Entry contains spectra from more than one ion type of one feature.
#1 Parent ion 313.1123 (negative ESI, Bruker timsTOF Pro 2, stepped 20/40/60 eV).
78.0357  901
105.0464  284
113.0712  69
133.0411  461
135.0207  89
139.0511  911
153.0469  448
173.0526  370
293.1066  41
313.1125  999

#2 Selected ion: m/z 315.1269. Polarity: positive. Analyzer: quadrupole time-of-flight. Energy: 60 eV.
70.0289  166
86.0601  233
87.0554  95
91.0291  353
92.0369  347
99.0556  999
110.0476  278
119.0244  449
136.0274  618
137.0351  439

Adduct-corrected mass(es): 314.1196 from 313.1123 as [M-H]-, 314.1196 from 315.1269 as [M+H]+.
1. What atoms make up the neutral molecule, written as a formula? C13H16F2N4O3
2. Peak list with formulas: from the [M+H]+ precursor, 137.0351 C6H5N2O2+, 119.0244 C6H3N2O+, 99.0556 C4H7N2O+, 92.0369 C5H4N2+, 91.0291 C5H3N2+
3. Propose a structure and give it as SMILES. O=C1CCN(C(=O)Nc2cccnc2OCC(F)F)CCN1
